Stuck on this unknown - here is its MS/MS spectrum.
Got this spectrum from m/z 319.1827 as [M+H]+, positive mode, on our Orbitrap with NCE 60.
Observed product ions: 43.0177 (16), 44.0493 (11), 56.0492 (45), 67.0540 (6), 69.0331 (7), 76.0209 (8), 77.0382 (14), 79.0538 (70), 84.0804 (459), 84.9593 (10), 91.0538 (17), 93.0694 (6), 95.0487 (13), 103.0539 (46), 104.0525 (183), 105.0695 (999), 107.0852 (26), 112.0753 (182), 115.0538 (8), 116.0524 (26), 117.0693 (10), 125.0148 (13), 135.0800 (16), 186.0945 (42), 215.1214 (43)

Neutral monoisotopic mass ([M+H]+): 319.1827 - 1.0073 = 318.1754 Da
Formula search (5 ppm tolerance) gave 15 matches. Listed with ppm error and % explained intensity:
C11H23FN8S +1.2 ppm, 85%
C18H23FN2O2 +3.4 ppm, 86%
C18H26N2OS -3.6 ppm, 97%
Since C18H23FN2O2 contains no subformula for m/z 104.0525, and C18H26N2OS yields C4H10NS+, the latter is preferred.
Taking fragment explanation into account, C18H26N2OS ranks highest (-3.6 ppm; RDBE 7).
Major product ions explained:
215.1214 C10H19N2OS+, loss of C8H8
186.0945 C9H16NOS+, loss of C9H11N
112.0753 C6H10NO+, loss of C12H17NS
105.0695 C8H9+, loss of C10H18N2OS
104.0525 C4H10NS+, loss of C14H17NO
103.0539 C8H7+, loss of C10H20N2OS
84.0804 C5H10N+, loss of C13H17NOS; tetrahydropyridinium (piperidine type)
79.0538 C6H7+, loss of C12H20N2OS
56.0492 C3H6N+, loss of C15H21NOS
Match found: C18H26N2OS / CC(c1ccccc1)N1CCCC(C(=O)N2CCSCC2)C1
